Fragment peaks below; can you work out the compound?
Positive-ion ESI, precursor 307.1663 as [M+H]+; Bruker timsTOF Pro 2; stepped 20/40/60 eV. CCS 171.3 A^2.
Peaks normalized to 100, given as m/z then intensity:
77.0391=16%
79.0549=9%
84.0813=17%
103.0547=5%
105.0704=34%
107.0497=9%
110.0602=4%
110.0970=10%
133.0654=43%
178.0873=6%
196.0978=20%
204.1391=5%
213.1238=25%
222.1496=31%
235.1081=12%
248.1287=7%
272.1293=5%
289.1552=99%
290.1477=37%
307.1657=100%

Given [M+H]+, one obtains M = 307.1663 - 1.0073 = 306.1590 Da.
Q: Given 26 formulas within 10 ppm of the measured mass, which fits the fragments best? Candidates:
C9H22N8O2S +1.2 ppm, 77%
C16H22N2O4 +3.5 ppm, 89%
C14H24F2N2OS +4.2 ppm, 68%
C10H23N6O3P +6.9 ppm, 77%
C9H19FN8O3 +8.5 ppm, 77%
Fragment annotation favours C16H22N2O4, with a +3.5 ppm error and RDBE of 7.
Sub-formulas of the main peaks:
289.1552 C16H21N2O3+, loss of water (H2O)
222.1496 C13H20NO2+, loss of C3H3NO2
213.1238 C10H17N2O3+, loss of C6H6O
196.0978 C10H14NO3+, loss of C6H9NO
133.0654 C9H9O+, loss of C7H14N2O3
105.0704 C8H9+, loss of C8H14N2O4
84.0813 C5H10N+, loss of C11H13NO4
Pieces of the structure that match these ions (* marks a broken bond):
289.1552 *C(COc1ccccc1)CN(CC(*)(C)C)C(=O)CC(N)=O
222.1496 *N1CC(COc2ccccc2)OC(C)(C)C1
213.1238 *CC1CN(C(=O)CC(N)=O)CC(C)(C)O1
196.0978 *CC1CN(C(=O)CC(*)=O)CC(C)(C)O1
Output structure CC1(C)CN(C(=O)CC(N)=O)CC(COc2ccccc2)O1, formula C16H22N2O4.
